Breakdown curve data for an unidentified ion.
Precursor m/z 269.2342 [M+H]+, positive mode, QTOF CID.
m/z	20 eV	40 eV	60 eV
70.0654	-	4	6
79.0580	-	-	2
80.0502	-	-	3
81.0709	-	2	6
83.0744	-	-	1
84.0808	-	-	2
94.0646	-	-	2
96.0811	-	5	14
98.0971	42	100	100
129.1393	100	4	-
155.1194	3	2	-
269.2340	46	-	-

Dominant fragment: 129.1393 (C7H17N2+) at low energy, 98.0971 (C6H12N+) at high energy.
- Predicted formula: C14H28N4O
- Can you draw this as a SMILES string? CN(CC1CCCN1C)C(=O)NC1CCC(CN)C1
